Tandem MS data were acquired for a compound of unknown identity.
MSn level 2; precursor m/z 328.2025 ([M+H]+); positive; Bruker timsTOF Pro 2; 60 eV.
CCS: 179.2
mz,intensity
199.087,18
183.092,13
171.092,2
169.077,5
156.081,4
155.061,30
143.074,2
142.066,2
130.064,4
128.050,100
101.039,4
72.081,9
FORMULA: C19H25N3O2
GROUPS: amide; tertiary amine; benzene ring; pyridine
SMILES: CN(C)CCN(CC1CCCO1)C(=O)c1nccc2ccccc12
NAME: N-[2-(dimethylamino)ethyl]-N-[(oxolan-2-yl)methyl]isoquinoline-1-carboxamide
